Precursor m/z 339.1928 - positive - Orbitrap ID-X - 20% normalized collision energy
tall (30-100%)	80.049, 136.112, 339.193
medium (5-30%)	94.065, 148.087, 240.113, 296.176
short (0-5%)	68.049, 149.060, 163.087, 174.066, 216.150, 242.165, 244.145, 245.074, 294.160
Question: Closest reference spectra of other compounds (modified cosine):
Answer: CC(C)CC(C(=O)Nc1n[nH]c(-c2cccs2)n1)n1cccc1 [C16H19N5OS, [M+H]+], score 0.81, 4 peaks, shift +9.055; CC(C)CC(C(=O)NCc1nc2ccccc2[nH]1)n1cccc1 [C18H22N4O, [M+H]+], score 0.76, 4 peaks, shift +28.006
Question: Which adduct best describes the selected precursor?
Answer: [M+H]+
Question: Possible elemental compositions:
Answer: C18H22N6O (0.0 ppm), C10H24ClFN10 (-0.8 ppm), C15H31FN2OS2 (-2.0 ppm), C13H22F4N6 (+3.9 ppm), C16H27N4O2P (-4.8 ppm); 20 CHNOPSFCl formulas within 5 ppm
Question: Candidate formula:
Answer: C18H22N6O
Question: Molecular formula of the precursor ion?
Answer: C18H23N6O+
Question: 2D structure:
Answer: Cc1nnnn1-c1cccc(NC(=O)C(CC(C)C)n2cccc2)c1
